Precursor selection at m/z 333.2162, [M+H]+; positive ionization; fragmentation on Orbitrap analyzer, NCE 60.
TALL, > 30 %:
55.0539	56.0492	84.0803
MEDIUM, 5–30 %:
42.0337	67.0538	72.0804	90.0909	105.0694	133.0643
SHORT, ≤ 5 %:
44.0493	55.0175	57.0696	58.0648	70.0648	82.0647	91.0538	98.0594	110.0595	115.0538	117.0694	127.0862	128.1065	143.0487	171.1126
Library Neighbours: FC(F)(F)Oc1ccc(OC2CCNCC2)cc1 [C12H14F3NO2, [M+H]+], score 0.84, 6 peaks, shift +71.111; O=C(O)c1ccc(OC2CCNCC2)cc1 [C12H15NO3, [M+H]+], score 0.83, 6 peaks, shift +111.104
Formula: C19H28N2O3
Fragments: 133.0643 C9H9O+; 84.0803 C5H10N+; 67.0538 C5H7+; 56.0492 C3H6N+; 55.0539 C4H7+
Diagnostic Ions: 84.0803 = tetrahydropyridinium (piperidine type)
Groups: amide; alcohol; tertiary amine; benzene ring; piperidine
Smiles: CN(CCCO)C1CCN(C(=O)C2(O)Cc3ccccc3C2)CC1
